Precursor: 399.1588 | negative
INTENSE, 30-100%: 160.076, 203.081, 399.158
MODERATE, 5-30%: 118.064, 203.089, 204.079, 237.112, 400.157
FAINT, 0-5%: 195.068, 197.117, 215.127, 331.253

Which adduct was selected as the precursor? [M-H]-. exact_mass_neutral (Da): 400.1666. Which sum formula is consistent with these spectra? C21H25ClN4O2. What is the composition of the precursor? C21H24ClN4O2-. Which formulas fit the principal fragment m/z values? 203.081 C11H11N2O2-; 160.076 C10H10NO-. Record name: 4-(3-chlorophenyl)-N-[1-(3-acetamidophenyl)ethyl]piperazine-1-carboxamide. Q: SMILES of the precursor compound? CC(=O)Nc1cccc(C(C)NC(=O)N2CCN(c3cccc(Cl)c3)CC2)c1. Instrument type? Bruker timsTOF Pro 2. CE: stepped 20/40/60 eV. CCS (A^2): 197.8.
